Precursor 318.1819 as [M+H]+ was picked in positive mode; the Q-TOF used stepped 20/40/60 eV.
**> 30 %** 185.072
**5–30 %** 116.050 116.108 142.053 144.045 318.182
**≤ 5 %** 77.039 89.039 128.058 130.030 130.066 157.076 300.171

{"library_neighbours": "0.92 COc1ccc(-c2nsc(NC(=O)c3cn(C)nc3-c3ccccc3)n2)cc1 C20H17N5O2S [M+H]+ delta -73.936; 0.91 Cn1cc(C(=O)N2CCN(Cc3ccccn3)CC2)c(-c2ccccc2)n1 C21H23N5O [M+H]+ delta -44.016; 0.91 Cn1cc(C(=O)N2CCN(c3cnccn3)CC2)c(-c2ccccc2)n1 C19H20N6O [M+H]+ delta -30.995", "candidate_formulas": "C10H23N9OS (0.0 ppm), C17H23N3O3 (+2.2 ppm), C14H27ClF3NO (+4.1 ppm), C15H22F3N3O (+9.9 ppm); 22 CHNOPSFCl formulas within 10 ppm", "formula": "C17H23N3O3", "fragments": "185.072 C11H9N2O+; 142.053 C9H6N2+; 116.108 C6H14NO+", "smiles": "CN(CC(C)(CO)CO)C(=O)c1cn(C)nc1-c1ccccc1", "name": "N-[3-hydroxy-2-(hydroxymethyl)-2-methylpropyl]-N,1-dimethyl-3-phenyl-1H-pyrazole-4-carboxamide"}
